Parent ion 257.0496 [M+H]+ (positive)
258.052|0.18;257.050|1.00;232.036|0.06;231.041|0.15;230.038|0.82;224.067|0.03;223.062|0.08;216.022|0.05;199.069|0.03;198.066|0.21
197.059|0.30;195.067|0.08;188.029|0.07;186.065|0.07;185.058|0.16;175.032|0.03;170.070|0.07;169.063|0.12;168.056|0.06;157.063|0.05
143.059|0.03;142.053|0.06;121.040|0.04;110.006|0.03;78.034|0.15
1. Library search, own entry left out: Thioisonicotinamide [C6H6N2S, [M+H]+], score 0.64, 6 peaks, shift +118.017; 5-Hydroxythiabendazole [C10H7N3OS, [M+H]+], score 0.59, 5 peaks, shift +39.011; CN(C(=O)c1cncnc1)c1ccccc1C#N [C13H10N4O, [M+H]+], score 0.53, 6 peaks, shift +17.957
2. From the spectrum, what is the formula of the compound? C12H8N4OS
3. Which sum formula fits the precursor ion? C12H9N4OS+
4. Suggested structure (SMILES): O=c1[nH]c(C=Cc2cncs2)nc2cnccc12
5. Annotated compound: 2-[2-(1,3-thiazol-5-yl)ethenyl]-3H,4H-pyrido[3,4-d]pyrimidin-4-one
6. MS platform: Bruker timsTOF Pro 2
7. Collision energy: 20/40/60 eV combined
8. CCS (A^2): 161.6
